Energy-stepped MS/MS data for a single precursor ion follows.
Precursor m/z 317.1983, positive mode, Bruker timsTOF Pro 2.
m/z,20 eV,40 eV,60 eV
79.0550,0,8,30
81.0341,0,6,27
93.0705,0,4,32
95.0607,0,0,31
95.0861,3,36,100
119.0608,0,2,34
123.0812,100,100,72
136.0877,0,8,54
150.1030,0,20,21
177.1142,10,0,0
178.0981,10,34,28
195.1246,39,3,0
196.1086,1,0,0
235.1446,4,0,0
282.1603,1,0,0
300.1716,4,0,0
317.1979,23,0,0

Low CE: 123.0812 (C8H11O+) most intense. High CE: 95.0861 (C7H11+) most intense.
By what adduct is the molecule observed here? [M+H]+
What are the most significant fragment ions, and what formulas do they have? 195.1246 C9H15N4O+, 178.0981 C9H12N3O+, 177.1142 C9H13N4+, 150.1030 C8H12N3+, 136.0877 C7H10N3+, 123.0812 C8H11O+, 119.0608 C7H7N2+, 95.0861 C7H11+
Q: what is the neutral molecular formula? C17H24N4O2
Proposed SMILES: c1(C2NC(=O)CCC2NC(=O)C=C2CCCCC2)ccnn1C
